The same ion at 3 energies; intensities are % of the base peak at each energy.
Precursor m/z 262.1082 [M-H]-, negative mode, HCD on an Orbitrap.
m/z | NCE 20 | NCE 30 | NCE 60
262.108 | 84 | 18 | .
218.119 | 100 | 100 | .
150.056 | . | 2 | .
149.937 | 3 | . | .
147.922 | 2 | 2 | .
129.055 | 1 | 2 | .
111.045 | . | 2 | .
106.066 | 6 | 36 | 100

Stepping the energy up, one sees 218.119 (C13H16NO2-) lose its lead to 106.066 (C7H8N-).
Formula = C14H17NO4
Smiles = Cc1cc(NC(=O)C2CCOCC2)ccc1C(=O)O
